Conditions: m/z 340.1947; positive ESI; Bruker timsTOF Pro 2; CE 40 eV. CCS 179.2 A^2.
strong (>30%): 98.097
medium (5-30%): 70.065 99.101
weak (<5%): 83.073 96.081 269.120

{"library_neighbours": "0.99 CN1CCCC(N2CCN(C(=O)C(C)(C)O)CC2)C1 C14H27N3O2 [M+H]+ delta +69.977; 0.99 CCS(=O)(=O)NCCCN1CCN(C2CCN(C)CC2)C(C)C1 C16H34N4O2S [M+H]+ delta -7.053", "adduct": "[M+H]+", "candidate_formulas": "C16H23F2N5O (+1.1 ppm), C15H27F2NO5 (+5.0 ppm), C14H25N7OS (+9.7 ppm); 28 CHNOPSFCl formulas within 10 ppm", "formula": "C16H23F2N5O", "smiles": "CN1CCC(N2CCC(NC(=O)c3cc(C(F)F)ncn3)C2)CC1"}
